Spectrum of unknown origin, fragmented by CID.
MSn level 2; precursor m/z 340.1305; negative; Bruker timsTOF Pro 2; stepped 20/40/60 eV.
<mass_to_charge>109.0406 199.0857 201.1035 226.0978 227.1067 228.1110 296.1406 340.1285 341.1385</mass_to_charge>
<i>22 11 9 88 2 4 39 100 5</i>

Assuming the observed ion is [M-H]-, M is 340.1305 + 1.0073 = 341.1378 Da.
Within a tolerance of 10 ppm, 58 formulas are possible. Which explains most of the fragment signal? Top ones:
C18H19N3O4 +0.6 ppm, 97%
C11H19N9O2S -1.4 ppm, 97%
C10H23N5O6S +2.6 ppm, 97%
Equal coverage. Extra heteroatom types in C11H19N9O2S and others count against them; C18H19N3O4 stands (+0.6 ppm, RDBE 11).
The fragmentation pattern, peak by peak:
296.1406 C17H18N3O2-, loss of carbon dioxide (CO2)
226.0978 C13H12N3O-, loss of C5H6O3
109.0406 C5H5N2O-, loss of C13H13NO3
Fragmentation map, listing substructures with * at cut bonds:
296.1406 *C1CCCCN1C(=O)c1cccc(-c2noc(C3CC3)n2)c1
109.0406 *c1noc(C2CC2)n1
Final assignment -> (2R)-1-[3-(5-cyclopropyl-1,2,4-oxadiazol-3-yl)benzoyl]piperidine-2-carboxylic acid, C18H19N3O4, O=C(O)C1CCCCN1C(=O)c1cccc(-c2noc(C3CC3)n2)c1
